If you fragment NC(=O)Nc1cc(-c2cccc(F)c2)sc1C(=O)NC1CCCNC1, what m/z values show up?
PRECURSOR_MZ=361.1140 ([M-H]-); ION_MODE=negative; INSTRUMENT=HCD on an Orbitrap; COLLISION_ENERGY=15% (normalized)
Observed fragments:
Big peaks: 41.9981	318.1067
Mid-size peaks: 192.0284
Small peaks: 361.1129
